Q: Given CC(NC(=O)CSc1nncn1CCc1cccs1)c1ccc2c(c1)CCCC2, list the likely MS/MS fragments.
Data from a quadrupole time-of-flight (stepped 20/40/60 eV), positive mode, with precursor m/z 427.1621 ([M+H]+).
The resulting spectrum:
strong (>30%): 159.1174 [C12H15+] 269.0532 [C10H13N4OS2+] 111.0266 [C6H7S+] 117.0702 [C9H9+]
medium (5-30%): 427.1625 [C22H27N4OS2+] 131.0859 [C10H11+] 252.0266 [C10H10N3OS2+] 271.0496
weak (<5%): 91.0545 [C7H7+] 115.0546 [C9H7+] 77.0389 [C6H5+]
